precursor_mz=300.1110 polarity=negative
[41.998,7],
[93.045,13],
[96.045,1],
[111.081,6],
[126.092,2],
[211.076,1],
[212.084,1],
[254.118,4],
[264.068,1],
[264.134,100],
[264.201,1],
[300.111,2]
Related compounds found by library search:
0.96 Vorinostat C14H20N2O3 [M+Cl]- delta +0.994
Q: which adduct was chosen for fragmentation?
[M+Cl]-
Candidate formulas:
C13H22ClF2N (+2.7 ppm), C11H21F2N3S (-3.1 ppm), C13H19N3O3 (-3.9 ppm); 5 CHNOPSFCl formulas within 5 ppm
Which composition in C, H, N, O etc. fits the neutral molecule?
C13H19N3O3
Peak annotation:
264.134 C13H18N3O3-; 93.045 C5H5N2-; 41.998 CNO-
Losses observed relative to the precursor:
ClH (hydrogen chloride) to 264.134
Any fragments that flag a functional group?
41.998 = cyanate
functional_groups:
amide, pyridine
Can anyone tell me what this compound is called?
pyroxamide
Inferred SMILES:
O=C(CCCCCCC(=O)Nc1cccnc1)NO
Instrument:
Orbitrap ID-X
Energy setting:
merged NCE 15/20/60
